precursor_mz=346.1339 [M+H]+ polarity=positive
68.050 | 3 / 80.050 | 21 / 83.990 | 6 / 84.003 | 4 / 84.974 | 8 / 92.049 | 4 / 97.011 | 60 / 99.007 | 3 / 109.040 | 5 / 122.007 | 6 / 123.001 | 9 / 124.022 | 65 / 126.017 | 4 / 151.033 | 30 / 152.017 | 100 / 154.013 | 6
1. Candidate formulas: C11H22F2N3O5P (+0.3 ppm), C16H19N5O2S (+2.0 ppm), C11H14F3N9O (-2.1 ppm), C13H23N5O2S2 (-7.8 ppm); 67 CHNOPSFCl formulas within 10 ppm
2. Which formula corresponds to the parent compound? C16H19N5O2S
3. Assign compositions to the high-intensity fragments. 152.017 C7H6NOS+; 151.033 C7H7N2S+; 124.022 C6H6NS+
4. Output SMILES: COc1ccnc(N2CCN(C(=O)c3csc(C4CC4)n3)CC2)n1
5. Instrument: Bruker timsTOF Pro 2
6. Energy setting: 60 eV
7. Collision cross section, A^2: 175.7
